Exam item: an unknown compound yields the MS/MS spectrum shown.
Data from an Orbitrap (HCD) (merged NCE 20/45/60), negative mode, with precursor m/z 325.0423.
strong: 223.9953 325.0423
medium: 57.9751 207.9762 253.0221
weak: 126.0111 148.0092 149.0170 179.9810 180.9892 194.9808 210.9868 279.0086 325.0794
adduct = [M-H]-
neutral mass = 326.0507
precursor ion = C12H13N4O3S2-
fragments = 253.0221 C9H9N4OS2-, 223.9953 C8H6N3OS2-, 207.9762 C8H4N2OS2-
formula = C12H14N4O3S2
rdbe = 8
smiles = CCOC(=O)N1CCc2c(sc3[nH]c(=S)n(N)c(=O)c23)C1
